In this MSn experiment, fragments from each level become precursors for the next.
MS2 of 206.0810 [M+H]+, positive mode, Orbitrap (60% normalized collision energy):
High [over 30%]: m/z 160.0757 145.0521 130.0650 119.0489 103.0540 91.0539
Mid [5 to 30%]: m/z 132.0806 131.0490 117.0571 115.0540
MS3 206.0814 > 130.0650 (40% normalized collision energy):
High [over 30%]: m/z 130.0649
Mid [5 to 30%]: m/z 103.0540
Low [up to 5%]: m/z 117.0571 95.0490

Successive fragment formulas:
C11H12NO3+ -(C2H4O3)-> C9H8N+
Give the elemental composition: C11H11NO3
Structure, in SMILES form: O=C(O)CN1CCc2ccccc2C1=O
